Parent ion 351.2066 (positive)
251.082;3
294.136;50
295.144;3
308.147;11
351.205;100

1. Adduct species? [M+H]+
2. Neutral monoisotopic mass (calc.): 350.1994
3. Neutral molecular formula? C22H26N2O2
4. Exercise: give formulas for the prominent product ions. 294.136 C18H18N2O2+
5. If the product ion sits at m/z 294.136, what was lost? C4H9
6. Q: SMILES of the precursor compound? CCCCNc1ccc(NCCCC)c2c1C(=O)c1ccccc1C2=O
7. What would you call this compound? Solvent blue 35
8. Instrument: Orbitrap ID-X
9. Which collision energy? 20% (normalized)
